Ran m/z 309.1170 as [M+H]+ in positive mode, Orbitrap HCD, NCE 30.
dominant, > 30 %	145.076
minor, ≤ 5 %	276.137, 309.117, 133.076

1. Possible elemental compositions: C17H16N4S (+0.5 ppm), C8H20Cl2F2N6 (+0.9 ppm), C6H19ClF2N8S (-4.1 ppm); 22 CHNOPSFCl formulas within 5 ppm
2. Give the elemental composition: C17H16N4S
3. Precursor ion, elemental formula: C17H17N4S+
4. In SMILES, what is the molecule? c1ccc2c(c1)nc(SCc1nc3ccccc3n1C)n2C
